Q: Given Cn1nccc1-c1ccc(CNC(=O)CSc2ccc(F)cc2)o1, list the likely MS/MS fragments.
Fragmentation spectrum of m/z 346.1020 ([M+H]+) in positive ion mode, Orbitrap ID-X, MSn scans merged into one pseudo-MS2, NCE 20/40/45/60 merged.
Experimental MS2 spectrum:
51.0229[8] [C4H3+]
54.0337[4] [C3H4N+]
65.0384[8] [C5H5+]
79.0177[4] [C5H3O+]
79.0541[7] [C6H7+]
92.0493[5] [C6H6N+]
95.0238[23]
106.0650[6]
109.0395[14]
110.0599[12] [C6H8NO+]
113.0343[6]
118.0524[7] [C7H6N2+]
119.0602[6] [C7H7N2+]
147.0551[31] [C8H7N2O+]
161.0708[74] [C9H9N2O+]
162.0660[8] [C8H8N3O+]
175.0502[5] [C9H7N2O2+]
176.0819[10] [C9H10N3O+]
204.0768[12] [C10H10N3O2+]
346.1011[100] [C17H17FN3O2S+]
